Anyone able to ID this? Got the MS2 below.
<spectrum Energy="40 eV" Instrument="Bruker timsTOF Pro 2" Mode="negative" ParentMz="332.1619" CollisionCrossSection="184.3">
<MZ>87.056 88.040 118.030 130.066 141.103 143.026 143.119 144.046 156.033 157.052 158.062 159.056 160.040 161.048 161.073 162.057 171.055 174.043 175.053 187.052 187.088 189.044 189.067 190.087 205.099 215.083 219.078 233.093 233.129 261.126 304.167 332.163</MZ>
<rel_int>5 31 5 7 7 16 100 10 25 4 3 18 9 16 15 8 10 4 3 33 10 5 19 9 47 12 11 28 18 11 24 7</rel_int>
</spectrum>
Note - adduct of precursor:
[M-H]-
Formula:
C17H23N3O4
Substructure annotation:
amide; lactam; benzene ring
Predicted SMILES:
CC1Oc2c(cccc2C(=O)N(C)CC(=O)NC(C)(C)C)NC1=O
Name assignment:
N-tert-butyl-2-[N-methyl-1-(2-methyl-3-oxo-3,4-dihydro-2H-1,4-benzoxazin-8-yl)formamido]acetamide
